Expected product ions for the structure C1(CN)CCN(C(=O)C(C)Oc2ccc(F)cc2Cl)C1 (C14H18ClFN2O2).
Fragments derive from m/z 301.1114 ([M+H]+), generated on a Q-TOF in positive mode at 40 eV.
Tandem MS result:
68.0506 | 10 = C4H6N+; 70.0671 | 3 = C4H8N+; 82.0666 | 47 = C5H8N+; 83.0738 | 100 = C5H9N+; 96.0815 | 4 = C6H10N+
98.0967 | 5 = C6H12N+; 101.1079 | 2 = C5H13N2+; 109.0460 | 5 = C7H6F+; 111.1050 | 6 = C7H13N+; 126.0921 | 19 = C7H12NO+
127.1230 | 3 = C7H15N2+; 138.0483 | 3; 139.0993 | 4 = C8H13NO+; 153.0116 | 3; 156.1266 | 11 = C8H16N2O+
173.0161 | 15 = C8H7ClFO+
